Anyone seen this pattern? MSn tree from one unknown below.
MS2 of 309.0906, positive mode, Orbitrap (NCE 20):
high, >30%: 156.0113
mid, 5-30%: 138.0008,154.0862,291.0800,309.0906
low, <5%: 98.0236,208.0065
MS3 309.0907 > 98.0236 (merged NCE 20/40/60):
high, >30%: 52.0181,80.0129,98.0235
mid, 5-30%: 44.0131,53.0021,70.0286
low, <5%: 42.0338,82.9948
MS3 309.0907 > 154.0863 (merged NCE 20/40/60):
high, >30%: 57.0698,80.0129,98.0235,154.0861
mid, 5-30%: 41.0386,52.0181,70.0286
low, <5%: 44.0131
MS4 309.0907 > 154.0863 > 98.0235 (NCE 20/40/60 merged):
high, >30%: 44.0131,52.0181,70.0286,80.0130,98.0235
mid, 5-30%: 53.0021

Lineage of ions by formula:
C14H17N2O4S+ -(C10H13NO2S)-> C4H4NO2+
C14H17N2O4S+ -(C6H5NO2S)-> C8H12NO2+ -(C4H8)-> C4H4NO2+
1. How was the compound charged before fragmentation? [M+H]+
2. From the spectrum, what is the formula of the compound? C14H16N2O4S
3. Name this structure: 2-[(1-butyl-2,5-dioxo-3-pyrrolidinyl)sulfanyl]nicotinic acid
4. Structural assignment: C1(Sc2ncccc2C(=O)O)CC(=O)N(CCCC)C1=O
